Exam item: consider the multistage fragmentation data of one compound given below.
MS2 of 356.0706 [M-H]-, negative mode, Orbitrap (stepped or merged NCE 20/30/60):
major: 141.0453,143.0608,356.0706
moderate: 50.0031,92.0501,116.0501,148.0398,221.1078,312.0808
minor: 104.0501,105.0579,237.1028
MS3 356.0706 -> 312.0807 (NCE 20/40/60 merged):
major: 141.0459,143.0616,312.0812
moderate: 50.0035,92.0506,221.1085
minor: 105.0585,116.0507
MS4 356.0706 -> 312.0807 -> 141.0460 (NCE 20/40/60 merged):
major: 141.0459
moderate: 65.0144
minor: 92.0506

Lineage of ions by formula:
C17H14N3O4S- -(CO2)-> C16H14N3O2S- -(C7H9NO2S)-> C9H5N2-
{"formula": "C17H15N3O4S", "smiles": "Cc1cc(NS(=O)(=O)c2cnn(-c3ccccc3)c2)cc(C(=O)O)c1"}
